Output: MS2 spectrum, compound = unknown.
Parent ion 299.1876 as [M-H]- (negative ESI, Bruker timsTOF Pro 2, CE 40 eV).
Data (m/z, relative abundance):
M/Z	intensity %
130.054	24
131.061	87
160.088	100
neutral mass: 300.1950
precursor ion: C17H23N4O-
fragments: 160.088 C9H10N3-, 131.061 C8H7N2-, 130.054 C8H6N2-
formula: C17H24N4O
rdbe: 8
groups: urea; benzene ring; imidazole
smiles: CC1CCCCC1NC(=O)NCCc1nc2ccccc2[nH]1
